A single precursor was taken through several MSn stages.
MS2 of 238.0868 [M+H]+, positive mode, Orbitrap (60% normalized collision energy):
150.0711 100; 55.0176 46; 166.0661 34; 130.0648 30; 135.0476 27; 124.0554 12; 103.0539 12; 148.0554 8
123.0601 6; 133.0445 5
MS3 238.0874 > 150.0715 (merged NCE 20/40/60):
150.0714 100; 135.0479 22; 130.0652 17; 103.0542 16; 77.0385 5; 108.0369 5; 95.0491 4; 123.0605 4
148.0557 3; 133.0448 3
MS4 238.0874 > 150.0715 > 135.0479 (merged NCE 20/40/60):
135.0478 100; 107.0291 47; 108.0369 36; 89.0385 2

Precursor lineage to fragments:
C12H13FNO3+ -(C3H4O3)-> C9H9FN+ -(CH3)-> C8H6FN+
1. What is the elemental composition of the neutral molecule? C12H12FNO3
2. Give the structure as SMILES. O=C(O)CCN1C(=O)CCc2cc(F)ccc21
